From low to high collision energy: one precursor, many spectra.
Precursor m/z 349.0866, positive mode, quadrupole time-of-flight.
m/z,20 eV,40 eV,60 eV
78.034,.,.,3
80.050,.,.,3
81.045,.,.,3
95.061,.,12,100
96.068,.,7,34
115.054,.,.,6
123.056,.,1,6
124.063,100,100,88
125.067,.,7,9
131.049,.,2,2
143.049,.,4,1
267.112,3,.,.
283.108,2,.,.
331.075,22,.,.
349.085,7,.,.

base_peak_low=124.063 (C6H8N2O+); base_peak_high=95.061 (C5H7N2+)
Adduct: [M+H]+
Fragments: 331.075 C16H15N2O4S+, 124.063 C6H8N2O+, 96.068 C5H8N2+, 95.061 C5H7N2+
Formula: C16H16N2O5S
Smiles: Cc1ccc(NS(=O)(=O)c2cc(C(=O)O)cc3c2CCC3)c(O)n1
